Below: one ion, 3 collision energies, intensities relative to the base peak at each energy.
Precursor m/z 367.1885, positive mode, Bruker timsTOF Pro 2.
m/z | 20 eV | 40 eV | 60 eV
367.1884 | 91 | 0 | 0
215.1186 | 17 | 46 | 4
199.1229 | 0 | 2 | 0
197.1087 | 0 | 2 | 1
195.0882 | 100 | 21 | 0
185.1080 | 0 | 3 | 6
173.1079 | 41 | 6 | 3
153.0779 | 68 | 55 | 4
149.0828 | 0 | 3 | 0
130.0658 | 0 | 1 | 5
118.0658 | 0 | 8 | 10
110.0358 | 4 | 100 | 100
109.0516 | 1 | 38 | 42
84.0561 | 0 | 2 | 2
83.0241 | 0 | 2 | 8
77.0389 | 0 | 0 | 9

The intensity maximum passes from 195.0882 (C8H11N4O2+) at low energy to 110.0358 (C4H4N3O+) at high energy.
Q: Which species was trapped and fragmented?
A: [M+H]+
Q: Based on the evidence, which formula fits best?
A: C19H22N6O2
Q: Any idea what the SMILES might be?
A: Cc1nn(-c2ccccc2)c(C)c1C1COCCN1C(=O)c1ncn(C)n1
